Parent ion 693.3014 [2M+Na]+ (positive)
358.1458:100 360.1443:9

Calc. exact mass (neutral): 335.1555
Deduce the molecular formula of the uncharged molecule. C18H25NO3S
Which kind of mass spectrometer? Bruker timsTOF Pro 2
Energy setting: 60 eV
Collision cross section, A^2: 261.1
